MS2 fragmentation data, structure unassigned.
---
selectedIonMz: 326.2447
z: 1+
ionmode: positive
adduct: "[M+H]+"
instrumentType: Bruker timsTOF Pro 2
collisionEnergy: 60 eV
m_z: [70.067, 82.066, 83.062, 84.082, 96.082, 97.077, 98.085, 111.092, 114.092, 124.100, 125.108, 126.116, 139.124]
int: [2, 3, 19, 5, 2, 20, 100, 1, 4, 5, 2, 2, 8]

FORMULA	C17H31N3O3
GROUPS	carboxylic acid, amide, tertiary amine, piperazine
SMILES	C1CN(C(CC)C(=O)O)CCN1CC(=O)NC1CCCC(C)C1
